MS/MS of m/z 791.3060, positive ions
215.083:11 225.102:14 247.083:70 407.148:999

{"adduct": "[2M+Na]+", "formula": "C23H20N4O2", "groups": "amide; benzene ring; pyridine; pyrimidine", "smiles": "Cc1cccc2c(=O)n(CCC(=O)Nc3ccc(-c4ccccc4)cn3)cnc12", "name": "3-(8-methyl-4-oxo-3,4-dihydroquinazolin-3-yl)-N-(5-phenylpyridin-2-yl)propanamide", "instrument": "Bruker timsTOF Pro 2", "collision_energy": "stepped 20/40/60 eV", "ccs": "274.5"}
